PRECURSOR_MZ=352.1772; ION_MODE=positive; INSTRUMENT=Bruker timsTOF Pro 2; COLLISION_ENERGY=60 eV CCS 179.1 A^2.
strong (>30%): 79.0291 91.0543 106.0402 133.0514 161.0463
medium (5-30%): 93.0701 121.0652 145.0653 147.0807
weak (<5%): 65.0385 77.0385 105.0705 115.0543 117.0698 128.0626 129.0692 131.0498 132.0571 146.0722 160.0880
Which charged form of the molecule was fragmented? [M+H]+. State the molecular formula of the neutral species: C19H21N5O2. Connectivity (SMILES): COc1ccccc1CC1CCCN1C(=O)Cc1nc2ncccn2n1.
